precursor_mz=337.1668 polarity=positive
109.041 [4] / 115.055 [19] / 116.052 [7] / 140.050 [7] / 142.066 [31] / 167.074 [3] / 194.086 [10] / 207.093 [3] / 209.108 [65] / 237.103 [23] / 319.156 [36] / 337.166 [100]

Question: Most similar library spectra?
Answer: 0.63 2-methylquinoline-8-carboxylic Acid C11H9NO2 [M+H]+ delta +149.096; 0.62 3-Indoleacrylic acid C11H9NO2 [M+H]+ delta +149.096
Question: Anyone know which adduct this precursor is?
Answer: [M+H]+
Question: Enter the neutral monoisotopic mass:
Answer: 336.1586
Question: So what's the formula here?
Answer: C19H20N4O2
Question: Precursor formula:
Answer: C19H21N4O2+
Question: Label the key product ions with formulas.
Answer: 319.156 C19H19N4O+; 209.108 C14H13N2+; 142.066 C10H8N+
Question: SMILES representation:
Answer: OCc1cc2ccccc2nc1N1CCC(c2nc(C3CC3)no2)C1
Question: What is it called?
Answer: {2-[3-(3-cyclopropyl-1,2,4-oxadiazol-5-yl)pyrrolidin-1-yl]quinolin-3-yl}methanol
Question: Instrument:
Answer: Bruker timsTOF Pro 2
Question: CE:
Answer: stepped 20/40/60 eV
Question: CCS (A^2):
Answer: 180.2
